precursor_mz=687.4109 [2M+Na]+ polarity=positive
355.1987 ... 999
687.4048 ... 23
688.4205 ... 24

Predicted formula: C19H28N2O3. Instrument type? Bruker timsTOF Pro 2. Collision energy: 20 eV. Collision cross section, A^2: 271.6.
